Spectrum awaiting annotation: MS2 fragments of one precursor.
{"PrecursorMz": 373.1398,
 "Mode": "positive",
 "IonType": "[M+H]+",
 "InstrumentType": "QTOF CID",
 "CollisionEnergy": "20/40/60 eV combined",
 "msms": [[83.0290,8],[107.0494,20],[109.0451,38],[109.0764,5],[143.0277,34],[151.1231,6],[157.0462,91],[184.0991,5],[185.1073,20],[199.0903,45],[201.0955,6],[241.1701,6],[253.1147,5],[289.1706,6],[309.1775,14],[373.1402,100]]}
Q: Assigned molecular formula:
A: C17H22F2N2O3S
Q: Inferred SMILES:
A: CCCCn1c(S(=O)(=O)Cc2cccc(OC(F)F)c2)nc(C)c1C
